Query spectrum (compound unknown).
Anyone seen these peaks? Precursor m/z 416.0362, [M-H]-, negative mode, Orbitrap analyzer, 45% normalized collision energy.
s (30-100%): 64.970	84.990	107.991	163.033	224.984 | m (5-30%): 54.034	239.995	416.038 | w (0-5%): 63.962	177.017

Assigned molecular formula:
C16H14F3N3O3S2
Which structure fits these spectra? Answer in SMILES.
Cn1nc(-c2cccs2)cc1CNS(=O)(=O)c1ccc(OC(F)(F)F)cc1
